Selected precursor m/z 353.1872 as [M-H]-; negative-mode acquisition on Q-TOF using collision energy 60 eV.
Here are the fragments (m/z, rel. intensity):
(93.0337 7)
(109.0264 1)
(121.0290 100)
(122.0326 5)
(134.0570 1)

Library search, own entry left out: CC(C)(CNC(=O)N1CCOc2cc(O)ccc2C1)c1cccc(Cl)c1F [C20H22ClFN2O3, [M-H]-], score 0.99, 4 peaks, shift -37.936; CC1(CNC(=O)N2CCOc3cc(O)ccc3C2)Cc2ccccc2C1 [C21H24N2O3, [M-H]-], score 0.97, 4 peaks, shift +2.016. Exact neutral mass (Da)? 354.1943. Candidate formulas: C21H26N2O3 (+0.4 ppm), C13H28ClFN6O2 (-0.4 ppm), C11H24F2N8O3 (+1.5 ppm), C18H33ClF2S (-4.2 ppm), C18H30N2O3S (-9.1 ppm); 44 CHNOPSFCl formulas within 10 ppm. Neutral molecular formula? C21H26N2O3. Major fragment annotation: 121.0290 C7H5O2-, 93.0337 C6H5O-. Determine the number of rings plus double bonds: 10. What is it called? N-(2,2-dimethyl-3-phenylpropyl)-8-hydroxy-2,3,4,5-tetrahydro-1,4-benzoxazepine-4-carboxamide. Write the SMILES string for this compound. CC(C)(CNC(=O)N1CCOc2cc(O)ccc2C1)Cc1ccccc1.
